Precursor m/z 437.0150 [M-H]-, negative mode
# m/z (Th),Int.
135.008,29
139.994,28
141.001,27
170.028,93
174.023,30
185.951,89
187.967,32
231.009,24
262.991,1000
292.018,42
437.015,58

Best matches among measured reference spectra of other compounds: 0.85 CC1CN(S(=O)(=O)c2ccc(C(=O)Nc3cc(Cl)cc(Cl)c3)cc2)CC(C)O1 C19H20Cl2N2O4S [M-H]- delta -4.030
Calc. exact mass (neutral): 438.0208
Formulas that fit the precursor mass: C16H12F5N2O3PS (-0.8 ppm), C18H2F4N8O2 (-3.2 ppm), C19H16Cl2N2O4S (+3.4 ppm), C12H17Cl2FN2O10 (-4.9 ppm); 188 CHNOPSFCl formulas within 5 ppm
What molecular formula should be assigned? C19H16Cl2N2O4S
What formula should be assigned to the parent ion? C19H15Cl2N2O4S-
Major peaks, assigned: 187.967 C7H4Cl2NO-; 185.951 C7H2Cl2NO-; 170.028 C7H8NO2S-
Translate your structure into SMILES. CN(Cc1ccco1)S(=O)(=O)c1ccc(C(=O)Nc2cc(Cl)ccc2Cl)cc1
MS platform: Orbitrap ID-X
CE: 45% (normalized)
